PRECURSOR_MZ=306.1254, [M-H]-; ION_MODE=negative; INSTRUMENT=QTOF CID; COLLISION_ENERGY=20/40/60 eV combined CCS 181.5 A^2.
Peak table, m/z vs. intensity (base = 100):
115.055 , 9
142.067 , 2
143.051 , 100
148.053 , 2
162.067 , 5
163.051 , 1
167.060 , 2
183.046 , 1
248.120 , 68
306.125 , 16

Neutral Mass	307.1321
Precursor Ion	C18H16N3O2-
Fragments	248.120 C16H14N3-; 143.051 C10H7O-; 115.055 C9H7-
Formula	C18H17N3O2
Rdbe	12
Groups	amide; benzene ring; pyrazole
Smiles	O=C(COc1ccc2ccccc2c1)Nc1cc(C2CC2)n[nH]1
